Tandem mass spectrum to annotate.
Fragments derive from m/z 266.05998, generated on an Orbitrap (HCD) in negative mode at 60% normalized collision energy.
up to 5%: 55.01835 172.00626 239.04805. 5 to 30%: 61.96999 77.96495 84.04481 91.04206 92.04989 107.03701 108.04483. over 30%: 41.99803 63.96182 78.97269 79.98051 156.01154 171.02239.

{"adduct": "[M-H]-", "formula": "C11H13N3O3S", "smiles": "Cc1noc(NS(=O)(=O)c2ccc(N)cc2)c1C", "name": "sulfisoxazole"}
